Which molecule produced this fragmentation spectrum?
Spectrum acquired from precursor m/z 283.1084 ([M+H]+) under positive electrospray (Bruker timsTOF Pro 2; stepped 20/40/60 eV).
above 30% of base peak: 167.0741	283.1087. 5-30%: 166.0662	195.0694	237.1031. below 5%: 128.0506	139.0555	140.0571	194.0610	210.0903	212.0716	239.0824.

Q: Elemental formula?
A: C16H14N2O3
Q: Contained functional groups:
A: amide, alcohol, benzene ring, pyridine, furan
Q: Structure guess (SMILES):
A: O=C(NCCO)c1cc(-c2ccco2)nc2ccccc12
